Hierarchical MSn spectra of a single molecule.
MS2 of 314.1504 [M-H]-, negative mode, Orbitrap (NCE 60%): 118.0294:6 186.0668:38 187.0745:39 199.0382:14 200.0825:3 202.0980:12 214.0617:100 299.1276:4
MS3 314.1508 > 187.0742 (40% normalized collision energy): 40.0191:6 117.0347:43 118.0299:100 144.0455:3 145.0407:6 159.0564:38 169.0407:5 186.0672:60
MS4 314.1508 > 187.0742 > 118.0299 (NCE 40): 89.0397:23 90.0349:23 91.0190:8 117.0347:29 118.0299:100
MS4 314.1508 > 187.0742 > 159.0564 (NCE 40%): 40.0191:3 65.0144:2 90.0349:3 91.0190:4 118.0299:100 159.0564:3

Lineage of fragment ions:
C17H20N3O3- -(C7H11O2)-> C10H9N3O- -(CH2N)-> C9H7N2O-
What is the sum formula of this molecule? C17H21N3O3
Output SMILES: n1(C)nc(-c2cccc(OC)c2)cc1NC(=O)C1CCOCC1
